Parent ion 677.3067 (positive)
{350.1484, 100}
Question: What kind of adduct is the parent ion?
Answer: [2M+Na]+
Question: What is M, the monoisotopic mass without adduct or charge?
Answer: 327.1583
Question: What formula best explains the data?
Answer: C18H21N3O3
Question: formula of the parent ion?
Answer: C36H42N6NaO6+
Question: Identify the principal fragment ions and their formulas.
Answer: 350.1484 C18H21N3NaO3+
Question: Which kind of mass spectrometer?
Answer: Bruker timsTOF Pro 2
Question: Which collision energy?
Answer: stepped 20/40/60 eV
Question: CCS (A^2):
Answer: 248.6
